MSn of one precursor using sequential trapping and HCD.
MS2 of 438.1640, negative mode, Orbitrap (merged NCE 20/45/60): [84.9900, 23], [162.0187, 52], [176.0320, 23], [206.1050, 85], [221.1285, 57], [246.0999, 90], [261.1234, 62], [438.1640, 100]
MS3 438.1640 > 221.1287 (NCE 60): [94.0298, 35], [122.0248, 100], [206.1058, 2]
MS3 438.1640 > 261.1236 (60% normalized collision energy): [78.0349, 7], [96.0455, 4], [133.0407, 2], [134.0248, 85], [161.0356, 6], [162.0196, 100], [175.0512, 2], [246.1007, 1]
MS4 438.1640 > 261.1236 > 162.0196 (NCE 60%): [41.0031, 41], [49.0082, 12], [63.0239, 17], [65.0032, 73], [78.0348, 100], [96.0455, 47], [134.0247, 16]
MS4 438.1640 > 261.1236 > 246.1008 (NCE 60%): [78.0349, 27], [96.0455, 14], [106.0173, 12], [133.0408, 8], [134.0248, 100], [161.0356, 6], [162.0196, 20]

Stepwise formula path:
C21H23F3N3O4- -(C9H6F3NO2)-> C12H17N2O2-
C21H23F3N3O4- -(C7H6F3NO)-> C14H17N2O3- -(C6H13N)-> C8H4NO3-
C21H23F3N3O4- -(C7H6F3NO)-> C14H17N2O3- -(CH3)-> C13H14N2O3-
adduct: [M-H]-
formula: C21H24F3N3O4
smiles: O(C)c1cn(CC(=O)Nc2ccc(OC(F)(F)F)cc2)c(CN2CCCCC2)cc1=O
